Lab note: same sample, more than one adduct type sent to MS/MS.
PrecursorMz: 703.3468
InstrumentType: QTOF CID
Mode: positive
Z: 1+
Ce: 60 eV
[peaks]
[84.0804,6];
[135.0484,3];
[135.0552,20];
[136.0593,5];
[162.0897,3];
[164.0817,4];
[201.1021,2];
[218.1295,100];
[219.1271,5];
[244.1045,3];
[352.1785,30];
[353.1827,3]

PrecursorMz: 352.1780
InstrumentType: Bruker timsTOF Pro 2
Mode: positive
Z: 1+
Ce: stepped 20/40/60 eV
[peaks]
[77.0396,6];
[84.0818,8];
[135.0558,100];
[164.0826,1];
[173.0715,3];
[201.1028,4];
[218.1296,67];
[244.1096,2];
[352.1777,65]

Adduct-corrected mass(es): 351.1698 from 703.3468 as [2M+H]+; 351.1707 from 352.1780 as [M+H]+.
formula	C19H21N5O2
fragments	from the [2M+H]+ precursor, 352.1785 C19H22N5O2+; 218.1295 C12H16N3O+; 164.0817 C8H10N3O+; 135.0552 C7H7N2O+; 84.0804 C5H10N+
smiles	O=C(c1n[nH]c2c1CCC2)N1CCC(n2c(=O)[nH]c3ccccc32)CC1
